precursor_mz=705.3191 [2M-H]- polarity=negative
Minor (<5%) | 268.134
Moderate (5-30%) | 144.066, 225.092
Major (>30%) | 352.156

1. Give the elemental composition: C21H23NO4
2. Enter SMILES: C1COC(CC(=O)O)CN1C(=O)CC(c1ccccc1)c1ccccc1
3. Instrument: Bruker timsTOF Pro 2
4. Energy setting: 40 eV
5. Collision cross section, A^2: 258.4
